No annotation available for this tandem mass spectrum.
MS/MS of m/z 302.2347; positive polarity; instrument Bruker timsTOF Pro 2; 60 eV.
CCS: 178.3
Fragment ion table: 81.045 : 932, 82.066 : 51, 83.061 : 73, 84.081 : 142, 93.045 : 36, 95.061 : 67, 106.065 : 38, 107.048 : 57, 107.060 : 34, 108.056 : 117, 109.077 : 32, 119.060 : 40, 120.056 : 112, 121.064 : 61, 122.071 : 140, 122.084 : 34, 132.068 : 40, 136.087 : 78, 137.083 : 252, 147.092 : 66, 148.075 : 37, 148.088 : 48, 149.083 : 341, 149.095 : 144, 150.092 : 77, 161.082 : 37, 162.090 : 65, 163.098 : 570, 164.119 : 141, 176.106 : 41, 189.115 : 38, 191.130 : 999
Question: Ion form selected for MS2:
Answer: [M+H]+
Question: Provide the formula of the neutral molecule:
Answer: C17H27N5
Question: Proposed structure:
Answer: CNc1cc(N2CCCC2CNCC2CC=CCC2)ncn1
